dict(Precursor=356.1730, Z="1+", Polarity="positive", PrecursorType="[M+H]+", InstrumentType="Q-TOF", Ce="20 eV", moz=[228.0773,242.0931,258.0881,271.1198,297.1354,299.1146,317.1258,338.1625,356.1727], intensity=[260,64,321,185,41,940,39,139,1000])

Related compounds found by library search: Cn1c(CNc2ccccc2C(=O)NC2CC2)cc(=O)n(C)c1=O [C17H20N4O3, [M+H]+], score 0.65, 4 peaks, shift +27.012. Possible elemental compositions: C18H21N5O3 (+3.6 ppm), C10H22F5N5O3 (+4.1 ppm), C14H26FNO8 (+4.2 ppm), C14H27ClFN3O4 (-4.8 ppm), C18H24ClF2N3 (+8.6 ppm); 46 CHNOPSFCl formulas within 10 ppm. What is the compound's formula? C18H21N5O3. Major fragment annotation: 338.1625 C18H20N5O2+; 299.1146 C15H15N4O3+; 271.1198 C14H15N4O2+; 242.0931 C13H12N3O2+; 228.0773 C12H10N3O2+. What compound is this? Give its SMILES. CNC(=O)Cn1nc(NC(=O)c2cccc(C(=O)NC3CC3)c2)cc1C.
